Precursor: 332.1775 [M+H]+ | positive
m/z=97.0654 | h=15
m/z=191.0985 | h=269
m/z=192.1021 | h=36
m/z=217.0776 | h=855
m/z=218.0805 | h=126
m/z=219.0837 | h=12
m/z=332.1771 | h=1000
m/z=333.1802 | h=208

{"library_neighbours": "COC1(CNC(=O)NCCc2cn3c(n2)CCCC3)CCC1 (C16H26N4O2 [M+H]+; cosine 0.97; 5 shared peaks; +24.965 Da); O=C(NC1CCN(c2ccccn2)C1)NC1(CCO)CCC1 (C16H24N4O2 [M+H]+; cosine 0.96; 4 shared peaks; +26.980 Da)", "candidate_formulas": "C9H24F2N7O2P (+1.5 ppm), C18H22FN3O2 (+1.9 ppm), C8H20F3N9O2 (+3.1 ppm), C16H27FNO3P (-3.1 ppm), C17H27ClFNO2 (-3.7 ppm); 37 CHNOPSFCl formulas within 10 ppm", "formula": "C18H22FN3O2", "groups": "amide, benzene ring, pyrazole, aryl fluoride", "smiles": "Cc1nn(-c2ccc(F)cc2)c(C)c1C(=O)NCC1CCCOC1", "name": "1-(4-fluorophenyl)-3,5-dimethyl-N-[(oxan-3-yl)methyl]-1H-pyrazole-4-carboxamide", "instrument": "Bruker timsTOF Pro 2", "collision_energy": "20 eV", "ccs": "183.3"}
